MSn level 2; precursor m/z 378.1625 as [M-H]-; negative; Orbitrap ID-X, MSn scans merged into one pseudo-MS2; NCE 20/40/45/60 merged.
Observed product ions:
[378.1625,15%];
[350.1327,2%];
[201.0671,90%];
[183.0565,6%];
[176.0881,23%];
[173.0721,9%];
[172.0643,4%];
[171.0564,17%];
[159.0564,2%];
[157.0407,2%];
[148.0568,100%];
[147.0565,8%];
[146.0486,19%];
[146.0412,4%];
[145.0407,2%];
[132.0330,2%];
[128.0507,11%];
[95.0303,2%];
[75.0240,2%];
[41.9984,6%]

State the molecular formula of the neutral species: C22H22FN3O2
Elemental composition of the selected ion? C22H21FN3O2-
Write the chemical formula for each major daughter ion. 201.0671 C11H9N2O2-; 176.0881 C11H11FN-; 148.0568 C9H7FN-
Diagnostic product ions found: 41.9984 = cyanate
Structure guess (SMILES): O=C(CCCc1ccc2[nH]c(=O)[nH]c2c1)N1CC2(CCC2)c2c(F)cccc21
